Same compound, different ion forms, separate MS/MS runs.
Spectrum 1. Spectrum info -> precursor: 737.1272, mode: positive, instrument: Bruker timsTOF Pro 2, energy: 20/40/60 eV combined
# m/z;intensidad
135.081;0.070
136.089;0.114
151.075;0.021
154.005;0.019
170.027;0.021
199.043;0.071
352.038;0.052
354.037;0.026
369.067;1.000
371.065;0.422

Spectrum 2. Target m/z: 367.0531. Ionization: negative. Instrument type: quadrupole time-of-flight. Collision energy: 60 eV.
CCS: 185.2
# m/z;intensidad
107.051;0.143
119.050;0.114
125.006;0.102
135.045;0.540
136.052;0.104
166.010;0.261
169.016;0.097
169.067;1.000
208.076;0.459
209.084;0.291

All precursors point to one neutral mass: 368.0600 from 737.1272 as [2M+H]+; 368.0604 from 367.0531 as [M-H]-.
1. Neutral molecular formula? C16H17ClN2O4S
2. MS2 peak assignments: from the [M-H]- precursor, 169.016 C7H6ClN2O-; 119.050 C8H7O-
3. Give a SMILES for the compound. COc1cc(C)c(S(=O)(=O)Nc2ccc(C(N)=O)c(Cl)c2)cc1C
